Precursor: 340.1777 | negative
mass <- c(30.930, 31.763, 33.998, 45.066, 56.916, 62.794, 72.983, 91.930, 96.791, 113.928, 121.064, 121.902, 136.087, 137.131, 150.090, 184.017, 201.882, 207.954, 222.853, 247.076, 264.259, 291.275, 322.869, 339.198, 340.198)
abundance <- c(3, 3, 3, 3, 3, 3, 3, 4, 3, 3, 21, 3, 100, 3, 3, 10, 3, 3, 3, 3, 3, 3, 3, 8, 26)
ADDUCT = [M-H]-
FORMULA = C18H23N5O2
PRECURSOR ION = C18H22N5O2-
GROUPS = methoxy, urea, pyridine
SMILES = COc1ccc(C(NC(=O)Nc2ccncc2N(C)C)C2CC2)cn1
INSTRUMENT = Bruker timsTOF Pro 2
COLLISION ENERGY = 20/40/60 eV combined
CCS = 211.9
